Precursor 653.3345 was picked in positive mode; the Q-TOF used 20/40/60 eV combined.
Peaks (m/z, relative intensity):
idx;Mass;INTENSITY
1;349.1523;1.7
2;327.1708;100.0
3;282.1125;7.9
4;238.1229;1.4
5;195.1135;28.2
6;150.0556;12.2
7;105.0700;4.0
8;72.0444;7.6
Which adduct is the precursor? [2M+H]+
What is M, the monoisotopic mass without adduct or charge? 326.1630
Identify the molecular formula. C19H22N2O3
Assign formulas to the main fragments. 327.1708 C19H23N2O3+, 282.1125 C17H16NO3+, 195.1135 C10H15N2O2+, 150.0556 C8H8NO2+, 72.0444 C3H6NO+
Inferred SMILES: COc1cc(C(=O)N(C)C)ccc1NC(=O)Cc1ccccc1C
